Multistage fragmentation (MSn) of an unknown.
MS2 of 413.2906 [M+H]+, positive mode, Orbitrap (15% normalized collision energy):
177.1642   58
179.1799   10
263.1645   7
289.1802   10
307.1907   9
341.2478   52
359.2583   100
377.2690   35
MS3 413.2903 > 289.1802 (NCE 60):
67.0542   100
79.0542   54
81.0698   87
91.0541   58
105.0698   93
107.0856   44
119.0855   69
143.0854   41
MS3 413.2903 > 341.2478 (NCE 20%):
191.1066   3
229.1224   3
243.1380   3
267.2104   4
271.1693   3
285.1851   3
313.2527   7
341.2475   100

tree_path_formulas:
C23H41O6+ -(C5H16O3)-> C18H25O3+
C23H41O6+ -(H8O4)-> C23H33O2+
- Formula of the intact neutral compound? C23H40O6
- What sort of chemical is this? Diterpenoids
- Inferred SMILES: CC(=CC(C)CC(CO)CC(C)CC(C)C(C)O)C=C(CC(C)C(=O)O)C(=O)O
